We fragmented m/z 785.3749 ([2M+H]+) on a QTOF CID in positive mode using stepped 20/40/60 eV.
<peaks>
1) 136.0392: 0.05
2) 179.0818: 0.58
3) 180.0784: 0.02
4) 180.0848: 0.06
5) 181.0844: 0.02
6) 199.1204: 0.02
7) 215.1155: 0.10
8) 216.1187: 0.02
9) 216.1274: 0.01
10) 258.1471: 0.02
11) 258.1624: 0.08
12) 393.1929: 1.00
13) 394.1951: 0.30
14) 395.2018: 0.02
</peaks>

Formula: C22H24N4O3
Fragments: 393.1929 C22H25N4O3+, 258.1624 C15H20N3O+, 179.0818 C9H11N2O2+
Smiles: Cc1cc(=O)c(C(=O)N2CCOCC2c2c(C)nn(-c3ccccc3)c2C)c[nH]1
Name: 5-[3-(3,5-dimethyl-1-phenyl-1H-pyrazol-4-yl)morpholine-4-carbonyl]-2-methyl-1,4-dihydropyridin-4-one
